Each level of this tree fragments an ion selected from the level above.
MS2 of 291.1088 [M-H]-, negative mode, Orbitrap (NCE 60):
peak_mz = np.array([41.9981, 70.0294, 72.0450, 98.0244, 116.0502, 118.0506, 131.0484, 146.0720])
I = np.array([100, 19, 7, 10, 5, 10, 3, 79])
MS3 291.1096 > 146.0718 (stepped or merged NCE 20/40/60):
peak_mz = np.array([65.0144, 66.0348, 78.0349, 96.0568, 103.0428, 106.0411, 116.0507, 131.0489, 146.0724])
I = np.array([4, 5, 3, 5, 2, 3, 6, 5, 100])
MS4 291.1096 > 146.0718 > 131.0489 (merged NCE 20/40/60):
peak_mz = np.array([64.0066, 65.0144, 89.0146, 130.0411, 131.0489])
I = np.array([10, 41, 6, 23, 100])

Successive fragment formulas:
C13H15N4O4- -(C5H7NO4)-> C8H8N3- -(CH3)-> C7H5N3-
{"formula": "C13H16N4O4", "smiles": "OC(=O)C(C)(O)CNC(=O)c1cnc2cc(C)nn2c1C"}
